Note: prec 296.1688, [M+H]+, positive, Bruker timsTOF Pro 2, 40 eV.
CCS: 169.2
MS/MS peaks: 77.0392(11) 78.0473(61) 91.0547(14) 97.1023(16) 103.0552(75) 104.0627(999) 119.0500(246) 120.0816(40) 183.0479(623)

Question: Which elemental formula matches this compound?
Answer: C16H25NO2S
Question: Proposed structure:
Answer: CCC(NCc1cccc(CS(C)(=O)=O)c1)C1CCC1
